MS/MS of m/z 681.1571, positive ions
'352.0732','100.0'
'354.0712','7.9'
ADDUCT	[2M+Na]+
NEUTRAL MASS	329.0834
FORMULA	C16H15N3O3S
INSTRUMENT	Bruker timsTOF Pro 2
COLLISION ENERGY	40 eV
CCS	242.3
